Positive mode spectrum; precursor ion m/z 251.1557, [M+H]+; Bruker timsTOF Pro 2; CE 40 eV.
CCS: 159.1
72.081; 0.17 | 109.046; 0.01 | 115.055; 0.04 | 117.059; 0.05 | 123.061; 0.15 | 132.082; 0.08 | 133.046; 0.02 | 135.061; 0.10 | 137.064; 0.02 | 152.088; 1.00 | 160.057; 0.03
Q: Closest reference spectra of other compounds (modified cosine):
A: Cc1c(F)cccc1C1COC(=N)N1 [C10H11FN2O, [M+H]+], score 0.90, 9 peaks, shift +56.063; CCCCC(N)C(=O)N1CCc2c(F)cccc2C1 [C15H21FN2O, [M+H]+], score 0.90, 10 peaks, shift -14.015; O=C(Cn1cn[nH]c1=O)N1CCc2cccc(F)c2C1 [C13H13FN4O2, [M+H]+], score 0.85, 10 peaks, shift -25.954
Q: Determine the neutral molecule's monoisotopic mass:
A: 250.1481
Q: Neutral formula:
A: C14H19FN2O
Q: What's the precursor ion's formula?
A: C14H20FN2O+
Q: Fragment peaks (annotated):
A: 152.088 C9H11FN+; 135.061 C9H8F+; 123.061 C8H8F+; 115.055 C9H7+; 72.081 C4H10N+
Q: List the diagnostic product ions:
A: 72.081 = valine immonium
Q: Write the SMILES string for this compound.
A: CC(C)C(N)C(=O)N1CCc2c(F)cccc2C1
Q: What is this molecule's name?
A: 2-amino-1-(5-fluoro-1,2,3,4-tetrahydroisoquinolin-2-yl)-3-methylbutan-1-one
